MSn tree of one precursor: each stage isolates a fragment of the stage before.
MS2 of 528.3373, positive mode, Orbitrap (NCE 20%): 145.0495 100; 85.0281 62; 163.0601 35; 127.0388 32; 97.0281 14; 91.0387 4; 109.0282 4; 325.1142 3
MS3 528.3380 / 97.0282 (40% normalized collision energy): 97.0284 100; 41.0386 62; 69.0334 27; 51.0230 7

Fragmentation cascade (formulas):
C24H50NO11+, minus C19H45NO9 gives C5H5O2+
Question: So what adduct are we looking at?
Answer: [M+NH4]+
Question: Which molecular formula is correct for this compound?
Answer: C24H46O11
Question: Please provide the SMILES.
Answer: O1C(CO)C(O)C(O)C(O)C1OC1C(CO)OC(OCCCCCCCCCCCC)C(O)C1O
